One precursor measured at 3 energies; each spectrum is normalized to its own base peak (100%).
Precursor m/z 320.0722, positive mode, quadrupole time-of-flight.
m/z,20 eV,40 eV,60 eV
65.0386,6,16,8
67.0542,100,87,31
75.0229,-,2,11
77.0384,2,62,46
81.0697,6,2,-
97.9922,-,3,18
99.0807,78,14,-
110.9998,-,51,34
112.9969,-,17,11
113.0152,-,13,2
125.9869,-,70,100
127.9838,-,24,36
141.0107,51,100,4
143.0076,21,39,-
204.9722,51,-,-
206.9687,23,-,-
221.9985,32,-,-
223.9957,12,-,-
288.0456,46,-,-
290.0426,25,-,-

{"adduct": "[M+H]+", "fragments": "288.0456 C12H15ClNO3S+, 221.9985 C7H9ClNO3S+, 204.9722 C7H6ClO3S+, 141.0107 C7H6ClO+, 113.0152 C6H6Cl+, 110.9998 C6H4Cl+, 99.0807 C6H11O+, 77.0384 C6H5+", "formula": "C13H18ClNO4S", "smiles": "c1cc(Cl)c(S(=O)(=O)NC2CCC2COC)cc1OC"}
